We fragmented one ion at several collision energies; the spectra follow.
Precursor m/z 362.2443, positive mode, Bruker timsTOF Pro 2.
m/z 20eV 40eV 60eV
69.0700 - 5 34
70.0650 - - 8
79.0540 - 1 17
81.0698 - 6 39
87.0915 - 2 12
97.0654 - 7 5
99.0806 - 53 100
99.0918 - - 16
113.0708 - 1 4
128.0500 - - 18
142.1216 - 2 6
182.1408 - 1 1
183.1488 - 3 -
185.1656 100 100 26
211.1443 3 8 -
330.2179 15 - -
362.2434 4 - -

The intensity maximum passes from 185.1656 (C10H21N2O+) at low energy to 99.0806 (C6H11O+) at high energy.
adduct: [M+H]+
fragments: 330.2179 C19H28N3O2+, 185.1656 C10H21N2O+, 128.0500 C9H6N+, 99.0918 C5H11N2+, 99.0806 C6H11O+, 87.0915 C4H11N2+, 81.0698 C6H9+, 79.0540 C6H7+
formula: C20H31N3O3
smiles: COC(CNC(=O)N1CCN(CC2CCOCC2)CC1)c1ccccc1
